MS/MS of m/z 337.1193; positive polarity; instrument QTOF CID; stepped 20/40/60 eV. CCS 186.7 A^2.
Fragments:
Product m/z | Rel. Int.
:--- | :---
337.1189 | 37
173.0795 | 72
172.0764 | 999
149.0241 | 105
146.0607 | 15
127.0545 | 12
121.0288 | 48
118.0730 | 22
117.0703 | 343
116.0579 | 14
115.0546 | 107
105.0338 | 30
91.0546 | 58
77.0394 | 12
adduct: [M+H]+
neutral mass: 336.1110
precursor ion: C19H17N2O4+
fragments: 172.0764 C11H10NO+; 149.0241 C8H5O3+; 121.0288 C7H5O2+; 105.0338 C7H5O+; 91.0546 C7H7+
diagnostic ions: 105.0338 = benzoyl
formula: C19H16N2O4
rdbe: 13
groups: carboxylic acid; amide; benzene ring
smiles: CC(NC(=O)c1cccc(C(=O)O)c1)c1ncc(-c2ccccc2)o1
name: 3-{[1-(5-phenyl-1,3-oxazol-2-yl)ethyl]carbamoyl}benzoic acid
